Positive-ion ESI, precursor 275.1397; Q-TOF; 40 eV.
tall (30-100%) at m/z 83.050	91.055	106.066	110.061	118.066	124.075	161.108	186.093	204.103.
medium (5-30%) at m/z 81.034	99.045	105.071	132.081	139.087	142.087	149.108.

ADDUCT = [M+H]+
FORMULA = C15H18N2O3
SMILES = O=C1NCCN(CC2(C(=O)O)CC2)C1c1ccccc1
NAME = 1-[(3-oxo-2-phenylpiperazin-1-yl)methyl]cyclopropane-1-carboxylic acid
